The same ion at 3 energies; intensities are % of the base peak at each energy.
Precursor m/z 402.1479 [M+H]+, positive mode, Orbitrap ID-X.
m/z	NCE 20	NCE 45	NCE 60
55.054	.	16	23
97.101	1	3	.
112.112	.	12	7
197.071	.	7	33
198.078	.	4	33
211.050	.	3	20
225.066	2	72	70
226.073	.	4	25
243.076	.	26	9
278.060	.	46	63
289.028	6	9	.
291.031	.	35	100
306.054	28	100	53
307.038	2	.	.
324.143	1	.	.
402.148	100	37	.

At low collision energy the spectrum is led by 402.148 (C20H24N3O4S+); at high energy, 291.031 (C12H9N3O4S+) takes over.
Formula: C20H23N3O4S
Smiles: CN1C(=O)c2cc(S(=O)(=O)NC3CCCCCC3)ccc2Oc2cccnc21
